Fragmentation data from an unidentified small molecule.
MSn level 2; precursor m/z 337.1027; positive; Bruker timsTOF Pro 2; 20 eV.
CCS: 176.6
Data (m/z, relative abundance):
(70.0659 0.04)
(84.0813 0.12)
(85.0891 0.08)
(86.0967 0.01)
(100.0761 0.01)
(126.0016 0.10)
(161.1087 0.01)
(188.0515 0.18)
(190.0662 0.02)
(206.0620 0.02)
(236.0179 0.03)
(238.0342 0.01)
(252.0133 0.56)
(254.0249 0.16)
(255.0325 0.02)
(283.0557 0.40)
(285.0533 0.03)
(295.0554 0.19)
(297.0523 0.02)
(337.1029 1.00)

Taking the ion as [M+H]+, the neutral mass is 337.1027 - 1.0073 = 336.0954 Da.
Accurate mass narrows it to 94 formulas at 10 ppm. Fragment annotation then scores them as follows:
C9H23ClFN4O2PS +0.7 ppm, 90%
C9H17FN8OS2 +1.0 ppm, 88%
C14H11F3N6O +2.3 ppm, 89%
C16H17FN2O3S +3.1 ppm, 89%
C12H16N8S2 +4.4 ppm, 88%
In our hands C16H17FN2O3S and C9H23ClFN4O2PS covered the product ions equally; we went with C16H17FN2O3S (+3.1 ppm, RDBE 9).
Proposed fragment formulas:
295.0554 C13H12FN2O3S+, loss of C3H6
283.0557 C12H12FN2O3S+, loss of C4H6
252.0133 C11H7FNO3S+, loss of C5H11N
188.0515 C11H7FNO+, loss of C5H11NO2S
84.0813 C5H10N+, loss of C11H8FNO3S
Putative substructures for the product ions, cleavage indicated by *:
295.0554 *CN(C)S(=O)(=O)c1cccnc1Oc1ccc(F)cc1
283.0557 *N(C)S(=O)(=O)c1cccnc1Oc1ccc(F)cc1
252.0133 *S(=O)(=O)c1cccnc1Oc1ccc(F)cc1
188.0515 *c1cccnc1Oc1ccc(F)cc1
These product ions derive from CN(CC1CC1)S(=O)(=O)c1cccnc1Oc1ccc(F)cc1, molecular formula C16H17FN2O3S.
